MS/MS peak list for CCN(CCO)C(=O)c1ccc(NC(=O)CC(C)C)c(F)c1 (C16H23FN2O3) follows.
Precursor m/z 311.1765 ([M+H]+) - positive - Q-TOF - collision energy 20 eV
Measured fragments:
<masses>72.081 138.036 222.093 266.119 293.167 311.177</masses>
<heights>0.09 0.36 1.00 0.07 0.03 0.34</heights>
CCS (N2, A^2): 182.0
